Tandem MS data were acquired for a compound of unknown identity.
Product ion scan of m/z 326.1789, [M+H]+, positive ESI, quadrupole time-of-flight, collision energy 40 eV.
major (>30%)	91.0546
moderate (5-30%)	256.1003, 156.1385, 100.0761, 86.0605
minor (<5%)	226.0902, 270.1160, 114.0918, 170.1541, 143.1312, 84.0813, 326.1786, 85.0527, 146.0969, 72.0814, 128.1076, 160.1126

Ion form [M+H]+; neutral M computed as 326.1789 - 1.0073 = 325.1716.
Mass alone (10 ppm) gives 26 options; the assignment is C17H27NO3S, error +1.4 ppm, RDBE 5.
With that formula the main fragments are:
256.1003 C12H18NO3S+, loss of C5H10
156.1385 C9H18NO+, loss of C8H10O2S
100.0761 C5H10NO+, loss of C12H18O2S; methylene-morpholinium
91.0546 C7H7+, loss of C10H21NO3S; benzyl/tropylium
86.0605 C4H8NO+, loss of C13H20O2S
Structural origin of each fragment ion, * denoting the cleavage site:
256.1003 *CN(CCO*)CCS(=O)(=O)Cc1ccccc1
156.1385 *CN1CCOC(C(C)(C)C)C1
100.0761 *CN1CCOC(*)C1
91.0546 *Cc1ccccc1
Structure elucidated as CC(C)(C)C1CN(CCS(=O)(=O)Cc2ccccc2)CCO1; its formula is C17H27NO3S.
